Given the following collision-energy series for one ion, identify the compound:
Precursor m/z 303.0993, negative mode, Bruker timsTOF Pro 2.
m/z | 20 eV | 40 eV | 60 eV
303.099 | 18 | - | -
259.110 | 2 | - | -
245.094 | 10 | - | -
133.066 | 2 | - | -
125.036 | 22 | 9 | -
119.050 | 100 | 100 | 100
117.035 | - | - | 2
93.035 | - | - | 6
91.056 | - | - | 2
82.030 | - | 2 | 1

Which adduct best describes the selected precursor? [M-H]-
Peak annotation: 125.036 C5H5N2O2-; 119.050 C8H7O-
Based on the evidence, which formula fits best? C15H16N2O5
Assigned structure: Cc1ocnc1C(=O)NC(C)c1ccc(OCC(=O)O)cc1
